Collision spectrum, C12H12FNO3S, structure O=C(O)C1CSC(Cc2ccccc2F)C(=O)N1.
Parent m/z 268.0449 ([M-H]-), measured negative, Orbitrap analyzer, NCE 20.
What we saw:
# >30%
204.0480 [C11H10NOS-]
# 5-30%
268.0440 [C12H11FNO3S-], 190.0666 [C11H9FNO-], 133.0112 [C8H5S-]
# <5%
224.0545 [C11H11FNOS-]
